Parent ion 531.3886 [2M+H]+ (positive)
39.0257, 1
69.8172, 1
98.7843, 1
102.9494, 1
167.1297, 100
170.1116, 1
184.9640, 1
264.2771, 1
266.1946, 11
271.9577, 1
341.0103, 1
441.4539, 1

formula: C13H23N5O
smiles: CC(C)C(N)C(=O)N1CCCC(Cn2cncn2)C1
name: (2S)-2-amino-3-methyl-1-{3-[(1H-1,2,4-triazol-1-yl)methyl]piperidin-1-yl}butan-1-one
instrument: Bruker timsTOF Pro 2
collision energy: 60 eV
ccs: 222.3
